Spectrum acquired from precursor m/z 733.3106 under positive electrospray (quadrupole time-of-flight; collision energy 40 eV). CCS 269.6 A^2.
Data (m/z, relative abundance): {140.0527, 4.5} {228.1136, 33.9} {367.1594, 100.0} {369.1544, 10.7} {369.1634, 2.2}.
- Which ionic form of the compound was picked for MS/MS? [2M+H]+
- Anyone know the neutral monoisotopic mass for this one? 366.1514
- Assigned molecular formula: C20H22N4OS
- What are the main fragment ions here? 367.1594 C20H23N4OS+, 228.1136 C13H14N3O+, 140.0527 C7H10NS+
- Which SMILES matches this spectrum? Cc1ccc(C)c(-n2ncc(NC(=O)N3CCc4sccc4C3)c2C)c1
